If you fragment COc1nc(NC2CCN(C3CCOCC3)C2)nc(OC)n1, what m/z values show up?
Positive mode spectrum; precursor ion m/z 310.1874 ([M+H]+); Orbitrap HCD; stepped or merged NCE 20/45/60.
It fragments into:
'43.018','0.031';
'55.054','0.078';
'57.070','0.030';
'67.054','0.060';
'70.065','0.148';
'82.065','0.121';
'84.081','0.032';
'110.096','0.058';
'154.123','0.026';
'157.072','0.051';
'171.088','0.026';
'181.072','0.033';
'197.103','0.039';
'209.104','0.069';
'226.130','0.094';
'310.187','1.000'
